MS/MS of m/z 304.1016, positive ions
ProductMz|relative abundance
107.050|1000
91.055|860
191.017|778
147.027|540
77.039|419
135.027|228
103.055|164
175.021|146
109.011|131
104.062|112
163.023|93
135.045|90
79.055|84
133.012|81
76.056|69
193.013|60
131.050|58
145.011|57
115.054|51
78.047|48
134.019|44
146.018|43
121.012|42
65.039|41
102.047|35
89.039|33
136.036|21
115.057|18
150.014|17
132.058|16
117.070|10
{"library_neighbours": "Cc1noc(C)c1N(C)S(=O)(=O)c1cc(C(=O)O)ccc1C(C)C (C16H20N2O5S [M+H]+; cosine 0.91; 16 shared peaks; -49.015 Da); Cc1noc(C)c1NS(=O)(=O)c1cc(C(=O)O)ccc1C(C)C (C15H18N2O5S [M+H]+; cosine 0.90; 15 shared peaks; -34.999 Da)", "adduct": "[M+H]+", "formula": "C13H18FNO4S", "fragments": "191.017 C10H7O2S+, 91.055 C7H7+, 77.039 C6H5+", "groups": "carboxylic acid; sulfonamide; benzene ring", "smiles": "CC(C)c1ccc(C(=O)O)cc1S(=O)(=O)N(C)CCF", "instrument": "Bruker timsTOF Pro 2", "collision_energy": "60 eV", "ccs": "164.0"}
